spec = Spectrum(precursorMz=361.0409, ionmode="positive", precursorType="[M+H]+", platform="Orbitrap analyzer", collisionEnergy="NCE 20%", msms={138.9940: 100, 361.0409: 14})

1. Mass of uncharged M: 360.0335
2. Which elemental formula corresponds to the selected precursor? C17H14ClN2O3S+
3. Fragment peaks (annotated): 138.9940 C7H4ClO+
4. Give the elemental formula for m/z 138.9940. C7H4ClO+
5. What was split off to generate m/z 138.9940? C10H10N2O2S
6. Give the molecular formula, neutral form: C17H13ClN2O3S
7. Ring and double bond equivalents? 12
8. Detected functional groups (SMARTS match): thioether, benzene ring, imidazole, aryl chloride
9. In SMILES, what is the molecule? CSc1nc2cc3c(cc2n1C(=O)c1cccc(Cl)c1)OCCO3
